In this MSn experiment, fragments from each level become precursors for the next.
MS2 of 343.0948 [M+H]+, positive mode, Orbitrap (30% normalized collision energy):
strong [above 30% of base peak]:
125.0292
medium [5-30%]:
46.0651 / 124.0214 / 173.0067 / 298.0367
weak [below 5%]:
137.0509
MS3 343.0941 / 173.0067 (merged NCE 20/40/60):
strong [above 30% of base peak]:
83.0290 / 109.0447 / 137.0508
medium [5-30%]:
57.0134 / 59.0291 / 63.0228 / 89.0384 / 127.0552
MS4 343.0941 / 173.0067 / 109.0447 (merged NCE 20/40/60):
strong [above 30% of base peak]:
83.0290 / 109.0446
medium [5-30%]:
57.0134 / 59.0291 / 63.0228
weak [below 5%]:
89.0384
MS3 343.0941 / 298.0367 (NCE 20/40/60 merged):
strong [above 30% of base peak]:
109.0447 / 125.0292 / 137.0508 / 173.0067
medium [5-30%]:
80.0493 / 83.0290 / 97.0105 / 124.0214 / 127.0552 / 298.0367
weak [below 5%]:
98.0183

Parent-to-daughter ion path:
C15H20FN2O2S2+, minus C8H14N2S gives C7H6FO2S+, minus O2S gives C7H6F+
C15H20FN2O2S2+, minus C2H7N gives C13H13FNO2S2+
1. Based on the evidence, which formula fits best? C15H19FN2O2S2
2. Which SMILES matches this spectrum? Cc1cc(S(=O)(=O)NCC(c2ccsc2)N(C)C)ccc1F
